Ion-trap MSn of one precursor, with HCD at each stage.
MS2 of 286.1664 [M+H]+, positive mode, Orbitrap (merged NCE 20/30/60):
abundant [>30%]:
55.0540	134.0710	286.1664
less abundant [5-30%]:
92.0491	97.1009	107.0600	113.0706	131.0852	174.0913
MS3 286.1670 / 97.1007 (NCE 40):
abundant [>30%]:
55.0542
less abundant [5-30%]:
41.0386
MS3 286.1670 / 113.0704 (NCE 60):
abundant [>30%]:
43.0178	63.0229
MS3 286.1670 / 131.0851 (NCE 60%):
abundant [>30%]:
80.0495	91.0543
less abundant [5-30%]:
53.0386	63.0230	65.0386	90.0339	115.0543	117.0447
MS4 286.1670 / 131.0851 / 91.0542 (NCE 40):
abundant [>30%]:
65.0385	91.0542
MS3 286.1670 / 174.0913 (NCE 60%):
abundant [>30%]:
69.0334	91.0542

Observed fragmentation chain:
C15H20N5O+, minus C8H7N5O gives C7H13+
C15H20N5O+, minus C4H8N4 gives C11H12NO+
{"formula": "C15H19N5O", "smiles": "O=C(CC1CCCCC1)Nc1cccc(-n2cnnn2)c1", "name": "2-CYCLOHEXYL-N-[3-(1H-1,2,3,4-TETRAAZOL-1-YL)PHENYL]ACETAMIDE"}
